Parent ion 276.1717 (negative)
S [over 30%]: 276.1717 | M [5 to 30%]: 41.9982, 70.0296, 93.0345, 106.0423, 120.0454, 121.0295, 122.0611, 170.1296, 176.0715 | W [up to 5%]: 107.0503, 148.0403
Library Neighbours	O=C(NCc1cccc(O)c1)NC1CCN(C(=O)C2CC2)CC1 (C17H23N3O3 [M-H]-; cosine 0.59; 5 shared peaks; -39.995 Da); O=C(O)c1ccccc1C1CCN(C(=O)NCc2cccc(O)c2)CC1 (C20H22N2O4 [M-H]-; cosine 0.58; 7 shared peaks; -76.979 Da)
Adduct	[M-H]-
Formula	C15H23N3O2
Precursor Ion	C15H22N3O2-
Diagnostic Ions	41.9982 = cyanate
Groups	amide; phenol; tertiary amine; benzene ring; piperazine
Smiles	CC(C(=O)NCc1cccc(O)c1)N1CCN(C)CC1
Instrument	Orbitrap ID-X, MSn scans merged into one pseudo-MS2
Collision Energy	NCE 20/40/45/60 merged
